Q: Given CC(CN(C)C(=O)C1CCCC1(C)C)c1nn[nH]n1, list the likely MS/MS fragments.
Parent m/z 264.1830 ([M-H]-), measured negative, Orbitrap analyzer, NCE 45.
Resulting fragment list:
dominant, >30%: 42.009,140.094,154.123
